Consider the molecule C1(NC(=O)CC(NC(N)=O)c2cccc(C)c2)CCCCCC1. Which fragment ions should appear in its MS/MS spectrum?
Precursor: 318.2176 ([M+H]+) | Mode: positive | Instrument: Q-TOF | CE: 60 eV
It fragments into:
large | 91.055 93.070 117.069 119.086 120.081
medium | 69.069 77.039 78.042 79.054 81.070 91.051 95.083 97.099 103.052 104.060 104.064 112.111 115.051 119.083 145.062
